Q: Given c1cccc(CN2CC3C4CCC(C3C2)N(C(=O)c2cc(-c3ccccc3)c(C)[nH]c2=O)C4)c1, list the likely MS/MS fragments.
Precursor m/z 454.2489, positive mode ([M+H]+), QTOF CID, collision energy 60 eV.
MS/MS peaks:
#mass/charge | Relative
91.0554 | 100
129.0704 | 5
134.0971 | 6
136.1130 | 9
151.1235 | 5
198.0917 | 3
212.0714 | 48
243.1867 | 13
